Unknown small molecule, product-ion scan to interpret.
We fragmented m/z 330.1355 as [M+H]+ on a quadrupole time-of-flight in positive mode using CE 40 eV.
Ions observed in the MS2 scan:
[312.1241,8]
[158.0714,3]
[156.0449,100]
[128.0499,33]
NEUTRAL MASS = 329.1277
FORMULA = C19H15N5O
RDBE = 15
SMILES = Cn1cnc(-c2cccc(NC(=O)c3cccc4cccnc34)c2)n1
